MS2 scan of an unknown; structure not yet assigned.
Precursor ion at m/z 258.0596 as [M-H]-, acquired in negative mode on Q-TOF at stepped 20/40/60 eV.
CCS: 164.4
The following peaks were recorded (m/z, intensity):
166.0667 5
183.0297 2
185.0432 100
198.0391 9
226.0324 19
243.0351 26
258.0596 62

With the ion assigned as [M-H]-, the free molecule has mass 258.0596 + 1.0073 = 259.0669.
Of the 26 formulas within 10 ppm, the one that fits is C14H13NO2S (+0.7 ppm, RDBE 9).
My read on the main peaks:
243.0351 C13H9NO2S-, loss of a methyl radical (CH3)
226.0324 C13H8NOS-, loss of methanol (CH4O)
198.0391 C12H8NS-, loss of C2H4O2
185.0432 C12H9S-, loss of C2H3NO2
Identification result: N-methoxy-4H,5H-naphtho[1,2-b]thiophene-2-carboxamide (C14H13NO2S) with SMILES CONC(=O)c1cc2c(s1)-c1ccccc1CC2.
